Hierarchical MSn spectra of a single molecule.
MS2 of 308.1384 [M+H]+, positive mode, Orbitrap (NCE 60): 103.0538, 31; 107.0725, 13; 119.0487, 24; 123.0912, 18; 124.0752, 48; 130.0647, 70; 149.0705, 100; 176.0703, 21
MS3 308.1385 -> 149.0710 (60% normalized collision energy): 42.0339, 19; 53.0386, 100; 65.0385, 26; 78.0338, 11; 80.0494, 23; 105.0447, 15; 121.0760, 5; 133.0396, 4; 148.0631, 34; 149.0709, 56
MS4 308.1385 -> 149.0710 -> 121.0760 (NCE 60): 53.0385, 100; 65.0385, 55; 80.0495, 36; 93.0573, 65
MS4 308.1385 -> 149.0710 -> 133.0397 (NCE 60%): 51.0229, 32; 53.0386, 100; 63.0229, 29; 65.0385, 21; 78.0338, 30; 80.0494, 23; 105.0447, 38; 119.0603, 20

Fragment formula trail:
C18H18N3O2+ -(C10H9NO)-> C8H9N2O+ -(CO)-> C7H9N2+
C18H18N3O2+ -(C10H9NO)-> C8H9N2O+ -(CH4)-> C7H5N2O+
{"formula": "C18H17N3O2", "smiles": "Cc1ccc(-c2ocnc2C(=O)Nc2cc(C)nc(C)c2)cc1"}
